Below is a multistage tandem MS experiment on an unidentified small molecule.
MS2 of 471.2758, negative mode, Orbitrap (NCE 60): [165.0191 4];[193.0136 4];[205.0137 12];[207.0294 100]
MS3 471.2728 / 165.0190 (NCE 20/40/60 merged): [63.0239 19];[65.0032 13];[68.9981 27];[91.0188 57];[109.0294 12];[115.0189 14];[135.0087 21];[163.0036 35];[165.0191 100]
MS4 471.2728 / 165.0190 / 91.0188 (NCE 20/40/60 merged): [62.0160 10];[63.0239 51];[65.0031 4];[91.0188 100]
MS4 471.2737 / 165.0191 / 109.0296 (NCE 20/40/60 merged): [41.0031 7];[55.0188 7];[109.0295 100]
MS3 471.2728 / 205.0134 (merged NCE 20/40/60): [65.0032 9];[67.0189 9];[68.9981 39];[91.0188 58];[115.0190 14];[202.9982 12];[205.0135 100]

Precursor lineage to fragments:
C28H39O6-, minus C20H34O2 gives C8H5O4-, minus C2O2 gives C6H5O2-
C28H39O6-, minus C18H34O gives C10H5O5-
Adduct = [M-H]-
Formula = C28H40O6
Class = Sesquiterpenoids
Smiles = CC(C)CC(c1c(O)c(C=O)c(O)c(C=O)c1O)C1(C)CCC2C1C1C(CCC2(C)O)C1(C)C
Reported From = Eucalyptus globulus, Eucalyptus macrocarpa, among others
